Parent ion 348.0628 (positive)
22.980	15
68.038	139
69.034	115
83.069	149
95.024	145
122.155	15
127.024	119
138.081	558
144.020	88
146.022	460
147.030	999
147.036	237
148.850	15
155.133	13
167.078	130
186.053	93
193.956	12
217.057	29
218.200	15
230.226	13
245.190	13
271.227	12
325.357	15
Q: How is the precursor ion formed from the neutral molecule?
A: [M+H]+
Q: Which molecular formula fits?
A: C13H12F3N3O3S
Q: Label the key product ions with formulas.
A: 146.022 C6H3F3N+; 69.034 C4H5O+; 68.038 C3H4N2+
Q: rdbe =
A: 8
Q: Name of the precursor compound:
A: 1-(oxolan-3-yl)-N-(2,3,4-trifluorophenyl)-1H-pyrazole-4-sulfonamide
Q: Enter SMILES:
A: O=S(=O)(Nc1ccc(F)c(F)c1F)c1cnn(C2CCOC2)c1
Q: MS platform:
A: Bruker timsTOF Pro 2
Q: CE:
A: 60 eV
Q: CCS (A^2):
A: 171.8
